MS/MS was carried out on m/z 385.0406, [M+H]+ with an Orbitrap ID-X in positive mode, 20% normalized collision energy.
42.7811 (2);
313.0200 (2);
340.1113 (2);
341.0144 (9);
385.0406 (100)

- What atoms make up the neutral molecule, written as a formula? C15H17IN2O2
- What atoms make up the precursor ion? C15H18IN2O2+
- Write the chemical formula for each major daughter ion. 341.0144 C13H14IN2O+
- Title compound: 1-(4-Iodophenyl)-3-morpholino-5,6-dihydropyridin-2(1H)-one
- Annotated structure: O=C1C(N2CCOCC2)=CCCN1c1ccc(I)cc1
